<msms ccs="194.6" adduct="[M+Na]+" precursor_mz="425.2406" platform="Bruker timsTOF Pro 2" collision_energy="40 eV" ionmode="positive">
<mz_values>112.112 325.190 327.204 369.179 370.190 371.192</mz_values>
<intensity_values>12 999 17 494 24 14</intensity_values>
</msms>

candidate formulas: C23H34N2O4 (-1.2 ppm), C13H36Cl2N10 (+3.1 ppm), C21H39FN2S2 (-6.2 ppm); 45 CHNOPSFCl formulas within 10 ppm
formula: C23H34N2O4
smiles: CN(CCC1CCN(C(=O)C2CCOc3ccccc32)CC1)C(=O)OC(C)(C)C
